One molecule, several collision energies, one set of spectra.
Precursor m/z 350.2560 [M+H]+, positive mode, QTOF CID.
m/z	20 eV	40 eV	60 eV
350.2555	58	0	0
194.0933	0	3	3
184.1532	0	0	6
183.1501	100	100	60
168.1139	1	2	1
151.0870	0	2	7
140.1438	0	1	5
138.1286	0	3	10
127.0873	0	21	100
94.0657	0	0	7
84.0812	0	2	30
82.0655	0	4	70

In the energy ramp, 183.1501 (C10H19N2O+) starts as the base peak and 127.0873 (C6H11N2O+) ends as it.
1. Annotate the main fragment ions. 183.1501 C10H19N2O+, 127.0873 C6H11N2O+, 84.0812 C5H10N+, 82.0655 C5H8N+
2. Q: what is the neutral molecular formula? C18H31N5O2
3. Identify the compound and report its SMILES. C1(c2nc(C)no2)CCN(C(=O)NCC2CCN(CC(C)C)C2)CC1
